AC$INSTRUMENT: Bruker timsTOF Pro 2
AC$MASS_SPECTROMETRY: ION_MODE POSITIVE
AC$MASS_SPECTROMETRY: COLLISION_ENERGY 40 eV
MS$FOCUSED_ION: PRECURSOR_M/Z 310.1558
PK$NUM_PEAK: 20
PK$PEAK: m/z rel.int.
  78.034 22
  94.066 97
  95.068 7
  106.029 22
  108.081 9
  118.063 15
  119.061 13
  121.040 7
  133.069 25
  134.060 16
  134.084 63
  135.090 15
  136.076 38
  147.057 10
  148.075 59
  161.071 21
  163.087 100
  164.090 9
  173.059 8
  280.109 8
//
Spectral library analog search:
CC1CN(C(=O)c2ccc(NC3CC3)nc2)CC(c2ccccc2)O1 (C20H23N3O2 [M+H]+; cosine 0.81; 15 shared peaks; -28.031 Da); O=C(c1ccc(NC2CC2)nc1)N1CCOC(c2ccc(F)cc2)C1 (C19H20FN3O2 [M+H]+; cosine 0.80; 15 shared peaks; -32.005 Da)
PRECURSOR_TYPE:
[M+H]+
What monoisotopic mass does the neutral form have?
309.1477
Empirical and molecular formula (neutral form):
C18H19N3O2
Assigned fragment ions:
163.087 C9H11N2O+, 161.071 C9H9N2O+, 148.075 C9H10NO+, 136.076 C8H10NO+, 134.084 C8H10N2+, 134.060 C8H8NO+, 106.029 C6H4NO+, 78.034 C5H4N+
Putative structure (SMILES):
COc1cccc2c1CN(C(=O)c1ccc(NC3CC3)nc1)C2
